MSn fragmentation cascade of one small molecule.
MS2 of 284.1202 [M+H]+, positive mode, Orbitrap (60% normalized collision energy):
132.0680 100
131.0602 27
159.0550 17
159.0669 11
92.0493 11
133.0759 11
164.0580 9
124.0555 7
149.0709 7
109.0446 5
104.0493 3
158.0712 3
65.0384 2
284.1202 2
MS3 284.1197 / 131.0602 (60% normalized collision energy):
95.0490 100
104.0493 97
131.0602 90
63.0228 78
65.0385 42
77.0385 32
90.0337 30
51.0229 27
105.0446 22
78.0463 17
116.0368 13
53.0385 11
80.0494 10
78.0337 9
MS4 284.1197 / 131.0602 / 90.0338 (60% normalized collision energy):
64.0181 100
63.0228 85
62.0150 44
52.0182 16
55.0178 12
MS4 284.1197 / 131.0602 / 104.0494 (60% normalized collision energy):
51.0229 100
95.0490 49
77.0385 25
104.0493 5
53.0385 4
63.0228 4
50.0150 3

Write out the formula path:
C16H15FN3O+, minus C8H8FNO gives C8H7N2+, minus C2H3N gives C6H4N+
C16H15FN3O+, minus C8H8FNO gives C8H7N2+, minus CHN gives C7H6N+
Q: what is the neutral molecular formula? C16H14FN3O
Output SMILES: Cc1ccc(F)cc1NC(=O)c1ccc2c(c1)ncn2C
